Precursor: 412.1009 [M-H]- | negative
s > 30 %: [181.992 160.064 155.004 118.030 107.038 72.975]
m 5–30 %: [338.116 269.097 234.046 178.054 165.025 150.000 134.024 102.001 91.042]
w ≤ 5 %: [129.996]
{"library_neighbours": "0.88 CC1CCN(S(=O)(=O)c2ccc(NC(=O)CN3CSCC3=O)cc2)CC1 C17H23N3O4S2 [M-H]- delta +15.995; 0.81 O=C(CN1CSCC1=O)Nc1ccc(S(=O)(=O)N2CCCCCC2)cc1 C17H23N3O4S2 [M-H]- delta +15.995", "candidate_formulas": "C17H23N3O5S2 (+0.6 ppm), C9H20Cl2F3N9O2 (+3.1 ppm), C15H26ClFN3O3PS (-5.6 ppm), C13H25FN5O3PS2 (-9.4 ppm), C11H21Cl2F4N7O (-9.4 ppm); 194 CHNOPSFCl formulas within 10 ppm", "formula": "C17H23N3O5S2", "fragments": "338.116 C15H20N3O4S-, 269.097 C12H17N2O3S-, 181.992 C7H4NO3S-, 160.064 C9H8N2O-, 155.004 C6H5NO2S-, 118.030 C7H4NO-, 102.001 C3H4NOS-, 72.975 C2HOS-", "groups": "amide, lactam, sulfonamide, thioether, benzene ring, morpholine", "smiles": "c1(NC(=O)CN2CSCC2=O)ccc(S(=O)(=O)N2CC(C)OC(C)C2)cc1", "name": "N-{4-[(2,6-dimethylmorpholin-4-yl)sulfonyl]phenyl}-2-(4-oxo-1,3-thiazolidin-3-yl)acetamide", "instrument": "Bruker timsTOF Pro 2", "collision_energy": "60 eV", "ccs": "204.5"}
